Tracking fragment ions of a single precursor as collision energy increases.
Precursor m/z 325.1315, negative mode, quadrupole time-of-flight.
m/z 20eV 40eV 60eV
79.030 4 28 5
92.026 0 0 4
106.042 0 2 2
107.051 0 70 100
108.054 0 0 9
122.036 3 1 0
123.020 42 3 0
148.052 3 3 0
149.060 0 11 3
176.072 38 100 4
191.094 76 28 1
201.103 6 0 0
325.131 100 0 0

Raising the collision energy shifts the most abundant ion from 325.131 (C17H17N4O3-) to 107.051 (C7H7O-).
Q: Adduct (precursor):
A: [M-H]-
Q: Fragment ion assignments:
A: 191.094 C9H11N4O-, 176.072 C10H10NO2-, 149.060 C9H9O2-, 107.051 C7H7O-, 79.030 C4H3N2-
Q: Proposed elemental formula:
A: C17H18N4O3
Q: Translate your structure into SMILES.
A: Cc1ccc(C(=O)N2CCN(C(=O)c3cnccn3)CC2)c(O)c1
